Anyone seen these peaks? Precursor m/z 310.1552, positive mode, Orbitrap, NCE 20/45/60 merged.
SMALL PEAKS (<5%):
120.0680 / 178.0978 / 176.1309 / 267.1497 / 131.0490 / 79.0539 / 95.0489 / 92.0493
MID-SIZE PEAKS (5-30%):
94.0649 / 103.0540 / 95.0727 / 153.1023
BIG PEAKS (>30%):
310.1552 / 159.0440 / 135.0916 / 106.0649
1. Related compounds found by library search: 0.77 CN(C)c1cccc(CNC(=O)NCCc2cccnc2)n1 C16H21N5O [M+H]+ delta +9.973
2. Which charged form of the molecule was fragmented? [M+H]+
3. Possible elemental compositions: C18H19N3O2 (+0.6 ppm), C10H20F5N3O2 (+1.2 ppm), C11H19N9S (-1.6 ppm); 14 CHNOPSFCl formulas within 5 ppm
4. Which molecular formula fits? C18H19N3O2
5. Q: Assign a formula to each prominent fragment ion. 159.0440 C10H7O2+, 135.0916 C8H11N2+, 106.0649 C7H8N+
6. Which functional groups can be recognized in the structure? amide, benzene ring, pyridine, furan
7. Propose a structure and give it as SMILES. CN(C)c1cccc(CNC(=O)c2oc3ccccc3c2C)n1
